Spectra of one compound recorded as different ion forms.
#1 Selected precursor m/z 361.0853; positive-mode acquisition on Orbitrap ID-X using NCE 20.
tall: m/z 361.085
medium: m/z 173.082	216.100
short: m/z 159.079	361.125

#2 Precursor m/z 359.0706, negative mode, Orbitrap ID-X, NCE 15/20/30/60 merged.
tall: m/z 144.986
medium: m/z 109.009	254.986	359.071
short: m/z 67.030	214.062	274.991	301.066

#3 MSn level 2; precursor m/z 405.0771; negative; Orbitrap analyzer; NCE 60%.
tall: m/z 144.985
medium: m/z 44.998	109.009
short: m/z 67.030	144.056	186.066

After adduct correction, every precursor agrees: 360.0780 from 361.0853 as [M+H]+; 360.0779 from 359.0706 as [M-H]-; 360.0789 from 405.0771 as [M+HCOO]-.
FORMULA	C17H14ClFN4O2
FRAGMENTS	from the [M+HCOO]- precursor, 144.056 C8H6N3-; 109.009 C6H2FO-
SMILES	O=C(COc1ccc(F)cc1Cl)NCc1ccc(-n2ccnc2)nc1
